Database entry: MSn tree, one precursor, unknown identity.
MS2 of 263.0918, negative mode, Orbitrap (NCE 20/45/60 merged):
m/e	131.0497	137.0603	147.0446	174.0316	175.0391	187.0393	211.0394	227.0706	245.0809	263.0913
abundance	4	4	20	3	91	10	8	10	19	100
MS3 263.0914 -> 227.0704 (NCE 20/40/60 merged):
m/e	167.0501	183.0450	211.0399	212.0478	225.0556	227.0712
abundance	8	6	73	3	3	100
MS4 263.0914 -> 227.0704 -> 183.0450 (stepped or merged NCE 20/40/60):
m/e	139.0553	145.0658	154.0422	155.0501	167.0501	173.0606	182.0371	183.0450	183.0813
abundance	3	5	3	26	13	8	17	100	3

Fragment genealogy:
C14H15O5- -(H4O2)-> C14H11O3- -(C2H4O)-> C12H7O2-
Question: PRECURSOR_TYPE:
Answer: [M-H]-
Question: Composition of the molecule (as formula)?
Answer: C14H16O5
Question: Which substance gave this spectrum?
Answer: (+)-Peusedanol
Question: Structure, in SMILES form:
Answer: c1(CC(O)C(C)(C)O)cc2ccc(=O)oc2cc1O
Question: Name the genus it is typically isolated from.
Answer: Peucedanum
